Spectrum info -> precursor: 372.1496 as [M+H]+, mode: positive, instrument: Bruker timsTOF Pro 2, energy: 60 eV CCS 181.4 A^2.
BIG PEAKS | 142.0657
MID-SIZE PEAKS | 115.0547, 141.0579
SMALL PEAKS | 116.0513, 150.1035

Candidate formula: C18H21N5O2S
What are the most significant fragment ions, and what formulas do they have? 142.0657 C10H8N+, 141.0579 C10H7N+
What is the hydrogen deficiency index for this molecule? 11
Proposed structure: c1ccnc2c(CS(=O)(=O)NC3CCCn4nc(CC)nc43)cccc12
